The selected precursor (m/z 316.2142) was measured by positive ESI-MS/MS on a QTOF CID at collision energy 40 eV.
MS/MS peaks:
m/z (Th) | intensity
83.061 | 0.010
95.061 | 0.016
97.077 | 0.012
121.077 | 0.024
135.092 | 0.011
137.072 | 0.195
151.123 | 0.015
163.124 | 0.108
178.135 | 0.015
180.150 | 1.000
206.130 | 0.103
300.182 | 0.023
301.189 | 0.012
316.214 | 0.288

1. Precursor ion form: [M+H]+
2. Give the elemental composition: C17H25N5O
3. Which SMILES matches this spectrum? CC(C)c1cc(C(=O)N2CCCC(Cc3nccn3C)C2)n[nH]1
